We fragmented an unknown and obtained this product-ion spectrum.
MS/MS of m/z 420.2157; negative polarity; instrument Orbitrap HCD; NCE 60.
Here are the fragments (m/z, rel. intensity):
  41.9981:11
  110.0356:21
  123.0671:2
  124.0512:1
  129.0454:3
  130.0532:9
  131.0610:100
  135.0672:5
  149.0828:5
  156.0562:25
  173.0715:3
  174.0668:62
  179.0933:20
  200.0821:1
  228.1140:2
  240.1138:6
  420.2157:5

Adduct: [M-H]-
Formula: C22H27N7O2
Smiles: Cc1nc2c(C(=O)NC3CCCN(c4cc(N5CCOCC5)ncn4)C3)cccc2[nH]1
